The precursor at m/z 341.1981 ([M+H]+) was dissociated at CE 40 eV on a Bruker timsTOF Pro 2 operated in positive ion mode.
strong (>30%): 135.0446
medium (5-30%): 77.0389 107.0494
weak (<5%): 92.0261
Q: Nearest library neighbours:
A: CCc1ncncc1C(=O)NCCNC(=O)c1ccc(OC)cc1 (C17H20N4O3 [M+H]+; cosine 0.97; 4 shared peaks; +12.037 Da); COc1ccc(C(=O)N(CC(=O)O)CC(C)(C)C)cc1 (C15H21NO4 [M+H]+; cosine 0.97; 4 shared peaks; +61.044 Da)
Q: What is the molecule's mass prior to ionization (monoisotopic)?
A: 340.1899
Q: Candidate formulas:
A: C19H24N4O2 (+2.6 ppm), C12H29FN6S2 (+8.5 ppm), C17H23F3N4 (+9.8 ppm); 37 CHNOPSFCl formulas within 10 ppm
Q: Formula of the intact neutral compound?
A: C19H24N4O2
Q: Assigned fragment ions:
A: 135.0446 C8H7O2+; 107.0494 C7H7O+; 77.0389 C6H5+
Q: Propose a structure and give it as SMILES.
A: C1CCN(C(=O)c2ccc(OC)cc2)CCN1c1nc(C)cnc1C
